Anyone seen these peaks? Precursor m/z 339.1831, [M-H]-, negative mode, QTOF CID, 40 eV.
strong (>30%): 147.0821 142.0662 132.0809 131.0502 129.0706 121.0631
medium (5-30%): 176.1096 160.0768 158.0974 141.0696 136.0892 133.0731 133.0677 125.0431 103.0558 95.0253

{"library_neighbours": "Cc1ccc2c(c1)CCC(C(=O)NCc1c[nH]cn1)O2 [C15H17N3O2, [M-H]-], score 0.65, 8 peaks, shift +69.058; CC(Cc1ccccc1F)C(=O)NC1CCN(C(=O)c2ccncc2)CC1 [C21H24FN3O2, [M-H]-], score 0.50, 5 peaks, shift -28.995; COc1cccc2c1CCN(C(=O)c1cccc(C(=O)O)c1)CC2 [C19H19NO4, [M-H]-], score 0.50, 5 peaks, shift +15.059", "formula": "C19H24N4O2", "fragments": "160.0768 C10H10NO-, 147.0821 C10H11O-, 142.0662 C10H8N-, 141.0696 C11H9-, 136.0892 C7H10N3-, 132.0809 C9H10N-, 131.0502 C9H7O-, 129.0706 C10H9-", "smiles": "Cn1cc(NC(=O)NCC2(c3ccccc3)CC(O)C2)c(C2CC2)n1"}
